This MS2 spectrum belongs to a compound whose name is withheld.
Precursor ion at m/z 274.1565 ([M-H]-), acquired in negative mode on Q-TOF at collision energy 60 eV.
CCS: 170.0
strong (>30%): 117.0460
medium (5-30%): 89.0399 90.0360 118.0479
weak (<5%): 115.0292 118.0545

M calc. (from [M-H]-): 274.1565 + 1.0073 = 275.1638 Da
Entry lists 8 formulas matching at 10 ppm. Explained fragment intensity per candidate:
C8H21N9S -1.0 ppm, 27%
C15H21N3O2 +1.5 ppm, 93%
C13H26NO3P -4.6 ppm, 68%
C14H26ClNO2 -5.2 ppm, 67%
C8H18FN9O +7.1 ppm, 34%
Of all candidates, C15H21N3O2 explains the product ions best (+1.5 ppm, RDBE 7).
Formulas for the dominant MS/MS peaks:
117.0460 C7H5N2-, loss of C8H15NO2
90.0360 C6H4N-, loss of C9H16N2O2
Structural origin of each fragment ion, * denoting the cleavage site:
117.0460 *c1cnn2ccccc12
It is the C15H21N3O2 compound drawn as CCC(CC)(CNCc1cnn2ccccc12)C(=O)O.
